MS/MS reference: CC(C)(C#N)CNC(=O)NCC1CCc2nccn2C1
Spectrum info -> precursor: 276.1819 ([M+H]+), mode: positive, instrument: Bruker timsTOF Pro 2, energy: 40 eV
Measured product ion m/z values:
81.045;24 C4H5N2+,82.053;29 C4H6N2+,95.061;29 C5H7N2+,121.077;75 C7H9N2+,122.084;71 C7H10N2+,123.092;33 C7H11N2+
135.093;99 C8H11N2+,150.103;36 C8H12N3+,152.119;143 C8H14N3+,178.098;1000 C9H12N3O+,276.181;37 C14H22N5O+
